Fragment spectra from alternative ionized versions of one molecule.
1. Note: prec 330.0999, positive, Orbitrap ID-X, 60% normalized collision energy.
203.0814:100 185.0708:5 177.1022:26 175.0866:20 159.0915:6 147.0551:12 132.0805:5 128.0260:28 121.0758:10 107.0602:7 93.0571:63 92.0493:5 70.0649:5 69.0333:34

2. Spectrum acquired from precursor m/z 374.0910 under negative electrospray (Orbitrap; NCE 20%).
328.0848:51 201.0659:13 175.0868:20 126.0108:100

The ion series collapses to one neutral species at 329.0926 from 330.0999 as [M+H]+, 329.0928 from 374.0910 as [M+HCOO]-.
- what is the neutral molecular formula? C17H16ClN3O2
- Assign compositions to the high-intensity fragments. from the [M+H]+ precursor, 203.0814 C11H11N2O2+, 177.1022 C10H13N2O+, 128.0260 C6H7ClN+, 93.0571 C6H7N+, 69.0333 C4H5O+
- SMILES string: O=C(Nc1ccc(Cl)cc1)Nc1ccc(N2CCCC2=O)cc1
